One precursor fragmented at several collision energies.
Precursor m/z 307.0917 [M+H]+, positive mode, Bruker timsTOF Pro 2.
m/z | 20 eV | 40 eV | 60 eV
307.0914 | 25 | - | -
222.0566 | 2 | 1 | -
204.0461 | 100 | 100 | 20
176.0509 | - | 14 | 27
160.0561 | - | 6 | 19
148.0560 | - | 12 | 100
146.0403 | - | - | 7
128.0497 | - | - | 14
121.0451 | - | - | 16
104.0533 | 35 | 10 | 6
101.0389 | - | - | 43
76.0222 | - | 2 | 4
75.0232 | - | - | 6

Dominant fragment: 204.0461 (C11H7FNO2+) at low energy, 148.0560 (C9H7FN+) at high energy.
Fragments: 204.0461 C11H7FNO2+, 176.0509 C10H7FNO+, 160.0561 C10H7FN+, 148.0560 C9H7FN+, 128.0497 C9H6N+, 104.0533 C4H10NS+
Formula: C15H15FN2O2S
Smiles: Cc1cc(F)cc2c(=O)c(C(=O)N3CCSCC3)c[nH]c12
Name: 6-fluoro-8-methyl-3-(thiomorpholine-4-carbonyl)-1,4-dihydroquinolin-4-one
